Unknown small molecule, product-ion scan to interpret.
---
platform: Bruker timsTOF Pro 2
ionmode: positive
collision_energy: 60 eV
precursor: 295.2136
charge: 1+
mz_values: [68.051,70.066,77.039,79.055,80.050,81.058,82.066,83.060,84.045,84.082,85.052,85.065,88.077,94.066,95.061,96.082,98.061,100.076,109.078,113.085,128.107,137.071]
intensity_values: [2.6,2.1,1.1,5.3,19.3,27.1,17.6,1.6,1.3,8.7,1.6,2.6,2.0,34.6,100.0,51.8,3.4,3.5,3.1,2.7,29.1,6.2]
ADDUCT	[M+H]+
FORMULA	C15H26N4O2
SMILES	COC1CC(CN(C)C(=O)CCc2cnn(C)c2)N(C)C1
